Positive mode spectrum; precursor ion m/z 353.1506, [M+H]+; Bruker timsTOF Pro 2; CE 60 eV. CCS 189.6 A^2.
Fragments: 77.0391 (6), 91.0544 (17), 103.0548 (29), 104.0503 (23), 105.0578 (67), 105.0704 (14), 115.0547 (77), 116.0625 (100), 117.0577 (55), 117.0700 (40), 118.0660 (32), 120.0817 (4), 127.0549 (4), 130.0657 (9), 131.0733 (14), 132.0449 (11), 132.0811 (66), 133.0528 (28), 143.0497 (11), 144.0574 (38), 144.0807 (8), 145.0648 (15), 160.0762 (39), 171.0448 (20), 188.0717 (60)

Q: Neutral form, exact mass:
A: 352.1423
Q: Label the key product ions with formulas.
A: 188.0717 C11H10NO2+, 132.0811 C9H10N+, 116.0625 C9H8+, 115.0547 C9H7+, 105.0578 C7H7N+
Q: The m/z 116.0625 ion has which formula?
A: C9H8+
Q: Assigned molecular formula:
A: C20H20N2O4
Q: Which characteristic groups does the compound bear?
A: carboxylic acid; amide; lactam; benzene ring
Q: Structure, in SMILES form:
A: CC(NC(=O)c1ccc2c(c1)CCCC(=O)N2)(C(=O)O)c1ccccc1
Q: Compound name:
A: 2-[(2-oxo-2,3,4,5-tetrahydro-1H-1-benzazepin-7-yl)formamido]-2-phenylpropanoic acid
